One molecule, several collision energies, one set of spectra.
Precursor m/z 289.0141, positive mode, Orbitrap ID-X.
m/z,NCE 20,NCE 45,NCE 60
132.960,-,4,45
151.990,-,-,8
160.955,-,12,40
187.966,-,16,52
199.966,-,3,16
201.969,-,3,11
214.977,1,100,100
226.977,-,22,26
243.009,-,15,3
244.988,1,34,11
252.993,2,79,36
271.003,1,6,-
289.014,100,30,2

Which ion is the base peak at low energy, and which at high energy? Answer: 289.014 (C11H11Cl2N2O3+) and 214.977 (C8H5Cl2N2O+), respectively.
{"adduct": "[M+H]+", "formula": "C11H10Cl2N2O3", "smiles": "OC1CN(c2nc3cc(Cl)cc(Cl)c3o2)CC1O"}
